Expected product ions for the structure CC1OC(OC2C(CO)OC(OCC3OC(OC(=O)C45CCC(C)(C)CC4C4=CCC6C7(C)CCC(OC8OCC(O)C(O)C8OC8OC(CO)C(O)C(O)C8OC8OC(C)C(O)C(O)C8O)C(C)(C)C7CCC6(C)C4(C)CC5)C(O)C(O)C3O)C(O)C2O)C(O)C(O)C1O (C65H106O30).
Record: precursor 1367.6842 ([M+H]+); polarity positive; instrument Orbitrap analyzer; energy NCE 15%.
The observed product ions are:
293.1246 100
309.1195 90
279.1087 75
273.0982 70
439.3585 43
129.0548 38
295.1038 35
85.0285 25
147.0657 25
111.0440 23
441.1627 18
257.1034 18
243.0875 18
225.0774 17
455.1804 17
325.1154 16
